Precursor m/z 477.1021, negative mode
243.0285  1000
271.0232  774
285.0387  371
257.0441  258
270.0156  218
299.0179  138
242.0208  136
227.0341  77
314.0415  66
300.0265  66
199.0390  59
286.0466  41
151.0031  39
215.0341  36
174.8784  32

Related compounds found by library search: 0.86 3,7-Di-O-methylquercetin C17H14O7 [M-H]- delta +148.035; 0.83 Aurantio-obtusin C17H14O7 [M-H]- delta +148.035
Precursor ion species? [M-H]-
Formula: C22H22O12
Label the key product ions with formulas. 314.0415 C16H10O7-; 300.0265 C15H8O7-; 299.0179 C15H7O7-; 286.0466 C15H10O6-; 285.0387 C15H9O6-; 271.0232 C14H7O6-; 270.0156 C14H6O6-; 257.0441 C14H9O5-
Annotated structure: COc1cc(-c2oc3cc(O)cc(O)c3c(=O)c2OC2OC(CO)C(O)C(O)C2O)ccc1O
Compound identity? Isorhamnetin 3-galactoside
Instrument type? Orbitrap ID-X
CE: 60% (normalized)
